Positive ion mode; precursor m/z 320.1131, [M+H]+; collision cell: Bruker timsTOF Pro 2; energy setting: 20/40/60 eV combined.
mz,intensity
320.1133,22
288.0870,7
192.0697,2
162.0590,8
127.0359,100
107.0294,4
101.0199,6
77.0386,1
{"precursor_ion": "C14H20F2NO3S+", "fragments": "288.0870 C13H16F2NO2S+; 162.0590 C6H12NO2S+; 127.0359 C7H5F2+; 107.0294 C7H4F+", "formula": "C14H19F2NO3S", "smiles": "C1CS(=O)(=O)CC1N(CCOC)Cc1cccc(F)c1F"}
